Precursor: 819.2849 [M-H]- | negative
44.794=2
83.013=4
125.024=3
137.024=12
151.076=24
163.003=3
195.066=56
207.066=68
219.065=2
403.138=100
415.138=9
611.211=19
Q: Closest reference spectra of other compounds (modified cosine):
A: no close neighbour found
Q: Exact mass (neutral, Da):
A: 820.2942
Q: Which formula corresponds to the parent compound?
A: C43H48O16
Q: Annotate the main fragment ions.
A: 611.211 C32H35O12-; 403.138 C21H23O8-; 207.066 C11H11O4-; 195.066 C10H11O4-; 151.076 C9H11O2-
Q: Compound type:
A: Diphenylmethanes
Q: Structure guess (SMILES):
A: CCCC(=O)c1c(O)c(CC2=C(O)C(C)(C)C(=O)C(C(C)=O)=C2O)c(O)c(Cc2c(O)c(CC3=C(O)C(C)(C)C(=O)C(C(C)=O)=C3O)c(O)c(C(=O)CCC)c2O)c1O
Q: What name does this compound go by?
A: Dryocrassin ABBA
Q: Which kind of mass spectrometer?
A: Orbitrap ID-X, MSn scans merged into one pseudo-MS2
Q: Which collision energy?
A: merged NCE 15/20/40/60
